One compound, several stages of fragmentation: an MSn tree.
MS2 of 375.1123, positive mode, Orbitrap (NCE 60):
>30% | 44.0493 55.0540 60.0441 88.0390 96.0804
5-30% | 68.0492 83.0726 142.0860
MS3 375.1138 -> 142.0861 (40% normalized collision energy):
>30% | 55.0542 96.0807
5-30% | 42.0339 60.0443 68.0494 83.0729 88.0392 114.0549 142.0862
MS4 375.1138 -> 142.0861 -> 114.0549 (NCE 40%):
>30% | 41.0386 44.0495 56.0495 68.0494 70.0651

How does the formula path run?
C16H24ClN2O4S+ -(C9H12ClNO2S)-> C7H12NO2+ -(C2H4)-> C5H8NO2+
Adduct: [M+H]+
Formula: C16H23ClN2O4S
Smiles: N(C1CCN(CC(=O)O)CC1)S(=O)(=O)c1cc(C(C)C)ccc1Cl
